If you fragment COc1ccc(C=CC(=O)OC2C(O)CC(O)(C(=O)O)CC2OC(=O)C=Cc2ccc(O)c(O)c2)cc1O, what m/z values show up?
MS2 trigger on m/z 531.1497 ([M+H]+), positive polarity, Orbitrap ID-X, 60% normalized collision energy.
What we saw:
BEGIN PEAKS
(89.0383, 15) "C7H5+"
(117.0333, 45) "C8H5O+"
(134.0360, 3) "C8H6O2+"
(135.0439, 16) "C8H7O2+"
(145.0284, 100) "C9H5O2+"
(149.0596, 16) "C9H9O2+"
(163.0390, 26) "C9H7O3+"
(177.0548, 27) "C10H9O3+"
END PEAKS
